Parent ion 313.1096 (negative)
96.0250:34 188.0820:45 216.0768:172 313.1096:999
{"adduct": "[M-H]-", "neutral_mass": "314.1179", "formula": "C16H15FN4O2", "fragments": "216.0768 C11H10N3O2-; 188.0820 C10H10N3O-; 96.0250 C5H3FN-", "rdbe": "11", "smiles": "O=C(NCc1cncc(N2CCCC2=O)c1)c1cncc(F)c1", "instrument": "Orbitrap ID-X", "collision_energy": "20% (normalized)"}
